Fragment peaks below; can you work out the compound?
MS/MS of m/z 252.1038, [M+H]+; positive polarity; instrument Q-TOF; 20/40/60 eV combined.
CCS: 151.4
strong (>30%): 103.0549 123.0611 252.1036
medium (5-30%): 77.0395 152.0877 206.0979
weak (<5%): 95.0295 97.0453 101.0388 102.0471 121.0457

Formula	C13H14FNO3
Smiles	O=C(O)C1CC(=O)N(CCc2ccc(F)cc2)C1
